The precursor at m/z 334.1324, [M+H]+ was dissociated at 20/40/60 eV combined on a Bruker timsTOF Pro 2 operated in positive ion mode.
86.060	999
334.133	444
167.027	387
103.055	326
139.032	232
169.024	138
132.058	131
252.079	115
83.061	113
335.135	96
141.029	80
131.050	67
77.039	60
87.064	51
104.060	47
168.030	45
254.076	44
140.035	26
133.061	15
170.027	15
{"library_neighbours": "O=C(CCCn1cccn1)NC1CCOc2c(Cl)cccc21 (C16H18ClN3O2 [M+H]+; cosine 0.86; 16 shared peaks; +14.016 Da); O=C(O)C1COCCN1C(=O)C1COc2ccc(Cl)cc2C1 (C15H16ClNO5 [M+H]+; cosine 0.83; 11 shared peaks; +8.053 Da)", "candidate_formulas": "C10H20ClN9S (+0.1 ppm), C17H20ClN3O2 (+2.2 ppm), C20H16FN3O (-7.9 ppm); 59 CHNOPSFCl formulas within 10 ppm", "formula": "C17H20ClN3O2", "fragments": "252.079 C13H15ClNO2+, 167.027 C9H8ClO+, 139.032 C8H8Cl+, 131.050 C9H7O+, 103.055 C8H7+, 86.060 C4H8NO+, 83.061 C4H7N2+, 77.039 C6H5+", "groups": "amide, benzene ring, imidazole, aryl chloride", "smiles": "Cc1nccn1CCCC(=O)NC1CCOc2c(Cl)cccc21"}
